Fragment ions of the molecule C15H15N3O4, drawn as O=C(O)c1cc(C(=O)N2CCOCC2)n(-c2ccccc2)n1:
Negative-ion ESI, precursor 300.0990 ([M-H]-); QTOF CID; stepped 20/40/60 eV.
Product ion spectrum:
Big peaks, 30-100% at m/z 256.1094.
Mid-size peaks, 5-30% at m/z 92.0502,228.1146,143.0608,119.0241.
Small peaks, 0-5% at m/z 141.0449,199.0880,163.0543.
CCS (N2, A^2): 234.0
